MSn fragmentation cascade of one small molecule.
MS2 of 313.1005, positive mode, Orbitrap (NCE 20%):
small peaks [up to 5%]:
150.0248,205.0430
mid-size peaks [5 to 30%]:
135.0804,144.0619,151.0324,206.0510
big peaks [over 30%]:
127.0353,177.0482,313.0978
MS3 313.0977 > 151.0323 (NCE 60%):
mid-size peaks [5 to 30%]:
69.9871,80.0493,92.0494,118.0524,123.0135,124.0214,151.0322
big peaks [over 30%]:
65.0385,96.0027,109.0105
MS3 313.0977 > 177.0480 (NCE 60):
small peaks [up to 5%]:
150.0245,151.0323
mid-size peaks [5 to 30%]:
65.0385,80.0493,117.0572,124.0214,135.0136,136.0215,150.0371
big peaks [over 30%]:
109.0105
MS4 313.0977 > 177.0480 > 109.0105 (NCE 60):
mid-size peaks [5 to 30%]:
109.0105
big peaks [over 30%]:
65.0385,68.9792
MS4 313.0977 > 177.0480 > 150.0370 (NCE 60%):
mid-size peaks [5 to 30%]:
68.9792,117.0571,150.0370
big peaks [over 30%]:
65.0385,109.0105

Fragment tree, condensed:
C17H17N2O2S+ -(C10H10O2)-> C7H7N2S+
C17H17N2O2S+ -(C8H8O2)-> C9H9N2S+ -(CHN)-> C8H8NS+
Adduct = [M+H]+
Formula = C17H16N2O2S
Smiles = Cc1ccccc1OC(C)C(=O)Nc1nc2ccccc2s1
